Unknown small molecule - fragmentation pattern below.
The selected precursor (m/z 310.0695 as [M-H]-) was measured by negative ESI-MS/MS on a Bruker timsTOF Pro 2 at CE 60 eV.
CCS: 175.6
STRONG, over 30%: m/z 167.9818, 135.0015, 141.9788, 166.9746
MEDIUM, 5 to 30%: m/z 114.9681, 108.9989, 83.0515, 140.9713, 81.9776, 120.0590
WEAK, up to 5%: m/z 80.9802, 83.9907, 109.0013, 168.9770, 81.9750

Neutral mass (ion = [M-H]-): 310.0695 + 1.0073 = 311.0768 Da.
Only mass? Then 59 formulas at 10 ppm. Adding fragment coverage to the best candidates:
C6H14F4N5O3P -0.8 ppm, 82%
C13H17N3O2S2 +1.8 ppm, 92%
C9H13F3N5O2P +2.8 ppm, 82%
Best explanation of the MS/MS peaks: C13H17N3O2S2 (+1.8 ppm, RDBE 7).
Major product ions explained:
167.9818 C6H4N2S2-, loss of C7H12NO2
166.9746 C6H3N2S2-, loss of C7H13NO2
141.9788 C5H4NS2-, loss of C8H12N2O2
140.9713 C5H3NS2-, loss of C8H13N2O2
83.0515 C5H7O-, loss of C8H9N3OS2
The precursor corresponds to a C13H17N3O2S2 species with structure s1c(C)cc2sc(NC(=O)N3CCC(C(C)O)C3)nc12.
Record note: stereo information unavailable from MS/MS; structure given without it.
